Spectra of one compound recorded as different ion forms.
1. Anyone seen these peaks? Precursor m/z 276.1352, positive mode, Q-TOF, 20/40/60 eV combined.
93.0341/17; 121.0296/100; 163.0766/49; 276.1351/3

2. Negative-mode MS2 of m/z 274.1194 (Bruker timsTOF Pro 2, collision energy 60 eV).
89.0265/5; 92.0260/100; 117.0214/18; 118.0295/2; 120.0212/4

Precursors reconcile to 275.1279 from 276.1352 as [M+H]+, 275.1267 from 274.1194 as [M-H]-.
Molecular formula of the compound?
C14H17N3O3
Label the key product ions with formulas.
from the [M-H]- precursor, 120.0212 C5H2N3O-; 117.0214 C7H3NO-; 92.0260 C4H2N3-
Report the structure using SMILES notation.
CCc1nonc1NC(=O)c1ccc(OC(C)C)cc1
